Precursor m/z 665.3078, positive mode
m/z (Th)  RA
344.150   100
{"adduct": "[2M+Na]+", "formula": "C15H20FN5O2", "fragments": "344.150 C15H20FN5NaO2+", "instrument": "Bruker timsTOF Pro 2", "collision_energy": "40 eV", "ccs": "289.7"}
